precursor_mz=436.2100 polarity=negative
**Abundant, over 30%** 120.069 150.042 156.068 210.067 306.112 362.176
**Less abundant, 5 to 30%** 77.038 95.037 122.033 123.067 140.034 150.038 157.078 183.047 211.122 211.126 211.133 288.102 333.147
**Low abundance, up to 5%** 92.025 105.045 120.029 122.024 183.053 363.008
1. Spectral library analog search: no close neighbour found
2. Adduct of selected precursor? [M+HCOO]-
3. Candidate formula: C21H25N7O
4. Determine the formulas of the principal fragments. 362.176 C19H20N7O-, 306.112 C15H12N7O-, 211.126 C14H15N2-, 210.067 C12H8N3O-, 157.078 C10H9N2-, 150.042 C5H4N5O-, 123.067 C5H7N4-, 95.037 C3H3N4-
5. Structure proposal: CC1(C)CN(C(=O)c2nc3n(n2)CCCN3)C1c1nccn1Cc1ccccc1
6. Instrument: Bruker timsTOF Pro 2
7. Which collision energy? 60 eV
8. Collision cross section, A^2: 203.2
